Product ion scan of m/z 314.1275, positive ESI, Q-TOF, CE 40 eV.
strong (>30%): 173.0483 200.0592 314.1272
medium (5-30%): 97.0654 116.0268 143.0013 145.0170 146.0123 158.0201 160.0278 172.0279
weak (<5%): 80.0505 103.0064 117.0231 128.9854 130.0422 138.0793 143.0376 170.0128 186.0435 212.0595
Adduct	[M+H]+
Formula	C14H20ClN3O3
Smiles	CC1CN(c2nc(OC)ncc2Cl)CC2(CCCOC2)O1
